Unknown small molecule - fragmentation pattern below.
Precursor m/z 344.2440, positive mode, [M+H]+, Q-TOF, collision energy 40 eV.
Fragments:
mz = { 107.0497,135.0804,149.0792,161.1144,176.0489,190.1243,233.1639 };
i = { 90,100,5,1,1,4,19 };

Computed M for [M+H]+: 344.2440 - 1.0073 = 343.2367
Neutral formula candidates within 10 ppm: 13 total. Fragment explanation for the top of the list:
C19H29N5O -1.4 ppm, 97%
C11H31ClFN9 -2.3 ppm, 43%
C16H30FN5O2 -4.7 ppm, 89%
C17H34N3O2P -6.2 ppm, 87%
C19H34FNOS +6.4 ppm, 88%
Preferred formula C19H29N5O -- -1.4 ppm, RDBE 8, strongest fragment support.
Assign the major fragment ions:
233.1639 C14H21N2O+, loss of C5H9N3
190.1243 C12H16NO+, loss of C7H14N4
135.0804 C9H11O+, loss of C10H19N5
107.0497 C7H7O+, loss of C12H23N5; hydroxybenzyl
Explained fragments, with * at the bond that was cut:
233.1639 *CN1CCN(Cc2ccc(OCC)cc2)CC1
135.0804 *Cc1ccc(OCC)cc1
Everything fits CCOc1ccc(CN2CCN(Cc3nnc(C)n3CC)CC2)cc1, a C19H29N5O molecule.
